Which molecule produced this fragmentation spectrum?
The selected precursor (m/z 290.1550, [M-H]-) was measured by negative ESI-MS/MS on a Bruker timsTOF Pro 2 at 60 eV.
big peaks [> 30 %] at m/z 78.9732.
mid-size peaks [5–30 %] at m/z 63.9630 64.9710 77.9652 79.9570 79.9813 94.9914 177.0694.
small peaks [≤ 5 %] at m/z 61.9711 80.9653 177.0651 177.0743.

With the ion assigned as [M-H]-, the free molecule has mass 290.1550 + 1.0073 = 291.1623.
There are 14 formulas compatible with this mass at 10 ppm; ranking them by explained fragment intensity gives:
C12H25N3O3S +2.1 ppm, 99%
C13H26NO4P +8.0 ppm, 13%
C12H22FN3O4 +9.8 ppm, 7%
Only C12H25N3O3S explains m/z 79.9570, assigning it to O3S-; C13H26NO4P does not.
Formula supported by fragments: C12H25N3O3S, +2.1 ppm, RDBE 2.
Candidate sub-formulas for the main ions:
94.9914 H3N2O2S-, loss of C12H21NO
79.9813 H2NO2S-, loss of C12H22N2O
79.9570 O3S-, loss of C12H24N3
78.9732 HNO2S-, loss of C12H23N2O
77.9652 NO2S-, loss of C12H24N2O
64.9710 HO2S-, loss of C12H23N3O
63.9630 O2S-, loss of C12H24N3O
Bond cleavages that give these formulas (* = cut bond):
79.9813 *NS(*)(=O)=O
78.9732 *NS(*)(=O)=O
77.9652 *NS(*)(=O)=O
ID: CC(C)C(=O)NCCNS(=O)(=O)N1CCCCCC1  FORMULA: C12H25N3O3S
